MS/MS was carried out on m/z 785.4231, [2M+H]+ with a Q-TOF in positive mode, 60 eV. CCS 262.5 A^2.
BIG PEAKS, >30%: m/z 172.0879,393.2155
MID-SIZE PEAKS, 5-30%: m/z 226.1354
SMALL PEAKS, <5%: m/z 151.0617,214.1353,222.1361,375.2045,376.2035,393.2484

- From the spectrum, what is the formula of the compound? C20H24N8O
- Give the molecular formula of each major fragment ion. 393.2155 C20H25N8O+, 226.1354 C14H16N3+, 172.0879 C10H10N3+
- SMILES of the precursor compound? CC1(C)Cc2c(cnn2-c2ccccn2)CN(C(=O)c2nc3n(n2)CCCN3)C1
